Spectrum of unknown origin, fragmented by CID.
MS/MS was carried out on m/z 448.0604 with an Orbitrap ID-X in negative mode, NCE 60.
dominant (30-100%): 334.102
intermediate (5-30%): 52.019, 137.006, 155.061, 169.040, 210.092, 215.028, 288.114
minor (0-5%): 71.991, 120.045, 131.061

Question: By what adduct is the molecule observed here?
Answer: [M-H]-
Question: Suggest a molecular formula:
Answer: C20H17F2N3O3S2
Question: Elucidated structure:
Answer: Cc1ccc(-n2nc3c(c2NC(=O)c2ccccc2S(=O)(=O)C(F)F)CSC3)cc1
